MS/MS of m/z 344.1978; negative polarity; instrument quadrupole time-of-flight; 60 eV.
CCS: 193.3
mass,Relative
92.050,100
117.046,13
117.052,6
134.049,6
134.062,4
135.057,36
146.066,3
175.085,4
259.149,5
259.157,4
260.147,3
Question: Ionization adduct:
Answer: [M-H]-
Question: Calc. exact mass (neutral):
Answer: 345.2052
Question: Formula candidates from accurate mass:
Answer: C19H27N3O3 (-0.5 ppm), C14H30F3N3OS (-3.2 ppm), C18H32ClNO3 (-5.8 ppm), C17H24FN7 (-7.7 ppm); 26 CHNOPSFCl formulas within 10 ppm
Question: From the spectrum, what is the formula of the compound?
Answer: C19H27N3O3
Question: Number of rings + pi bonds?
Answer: 8
Question: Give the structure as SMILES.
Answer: CC(C)NC(=O)Nc1cccc(C(=O)NC2(C)CCOC2C2CC2)c1
